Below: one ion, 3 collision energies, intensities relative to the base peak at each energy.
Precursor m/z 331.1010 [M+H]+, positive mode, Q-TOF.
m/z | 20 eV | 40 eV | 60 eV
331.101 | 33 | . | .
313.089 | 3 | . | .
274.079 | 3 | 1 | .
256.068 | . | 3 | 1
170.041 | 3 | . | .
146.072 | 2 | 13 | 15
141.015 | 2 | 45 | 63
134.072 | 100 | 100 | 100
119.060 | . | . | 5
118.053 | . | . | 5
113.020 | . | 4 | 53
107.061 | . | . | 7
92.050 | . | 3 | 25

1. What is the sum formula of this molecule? C16H12F2N4O2
2. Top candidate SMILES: C(=O)(NCC(=O)Nc1nc2ccccc2[nH]1)c1cc(F)cc(F)c1
